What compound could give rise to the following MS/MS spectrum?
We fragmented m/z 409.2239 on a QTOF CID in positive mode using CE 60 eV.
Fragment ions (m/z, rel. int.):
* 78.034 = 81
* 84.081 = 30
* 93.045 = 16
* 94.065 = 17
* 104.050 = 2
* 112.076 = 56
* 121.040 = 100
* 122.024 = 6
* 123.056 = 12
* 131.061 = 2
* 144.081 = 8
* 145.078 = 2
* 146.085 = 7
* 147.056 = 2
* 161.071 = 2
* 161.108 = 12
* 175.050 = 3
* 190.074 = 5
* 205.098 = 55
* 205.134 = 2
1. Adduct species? [M+H]+
2. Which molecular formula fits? C23H28N4O3
3. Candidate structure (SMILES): CC(C)(C)C(=O)Nc1ccncc1C(=O)N1CCC(C(=O)Nc2ccccc2)CC1
4. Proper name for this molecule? 1-[4-(2,2-dimethylpropanamido)pyridine-3-carbonyl]-N-phenylpiperidine-4-carboxamide
